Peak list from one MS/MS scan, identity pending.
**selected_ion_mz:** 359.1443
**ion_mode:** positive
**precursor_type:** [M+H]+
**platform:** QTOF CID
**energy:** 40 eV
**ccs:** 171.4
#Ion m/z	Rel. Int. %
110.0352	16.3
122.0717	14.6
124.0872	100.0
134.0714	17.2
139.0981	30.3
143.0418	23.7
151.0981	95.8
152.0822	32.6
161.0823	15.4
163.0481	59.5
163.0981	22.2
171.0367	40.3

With [M+H]+ as the ion type, we get M = 359.1443 - 1.0073 = 358.1370.
Candidates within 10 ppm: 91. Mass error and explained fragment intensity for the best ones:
C14H17F3N6O2 +1.4 ppm, 100%
C10H19N10O3P -2.5 ppm, 100%
C11H19ClN10O2 -3.0 ppm, 100%
C12H22N8OS2 +3.4 ppm, 100%
Fragments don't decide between C14H17F3N6O2 and C10H19N10O3P here. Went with C14H17F3N6O2 (+1.4 ppm, RDBE 8).
Formulas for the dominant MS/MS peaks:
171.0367 C7H5F2N2O+, loss of C7H13FN4O
163.0981 C8H11N4+, loss of C6H7F3N2O2
163.0481 C6H6F3N2+, loss of C8H12N4O2
152.0822 C7H10N3O+, loss of C7H8F3N3O
151.0981 C7H11N4+, loss of C7H7F3N2O2
143.0418 C6H5F2N2+, loss of C8H13FN4O2
139.0981 C6H11N4+, loss of C8H7F3N2O2
134.0714 C7H8N3+, loss of C7H10F3N3O2
124.0872 C6H10N3+, loss of C8H8F3N3O2
Substructures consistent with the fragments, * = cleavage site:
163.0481 *Cn1cc(C)c(C(F)(F)F)n1
152.0822 *C1CCOC1c1nc(C)n[nH]1
The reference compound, Cc1n[nH]c(C2OCCC2NC(=O)Cn2cc(C)c(C(F)(F)F)n2)n1, has the formula C14H17F3N6O2.
Be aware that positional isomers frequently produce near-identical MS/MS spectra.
